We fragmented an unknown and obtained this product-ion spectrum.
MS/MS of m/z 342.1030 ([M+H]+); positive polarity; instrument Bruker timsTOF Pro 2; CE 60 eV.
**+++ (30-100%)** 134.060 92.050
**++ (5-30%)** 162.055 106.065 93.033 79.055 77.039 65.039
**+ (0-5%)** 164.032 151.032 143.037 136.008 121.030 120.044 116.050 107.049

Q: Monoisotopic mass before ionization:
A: 341.0946
Q: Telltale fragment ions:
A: 77.039 = phenyl
Q: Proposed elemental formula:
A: C16H15N5O2S
Q: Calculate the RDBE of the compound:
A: 12
Q: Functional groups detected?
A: amide; benzene ring; thiophene
Q: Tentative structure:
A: CC(=O)Nc1cccc(C(=O)Nc2nnc(-c3sccc3C)[nH]2)c1
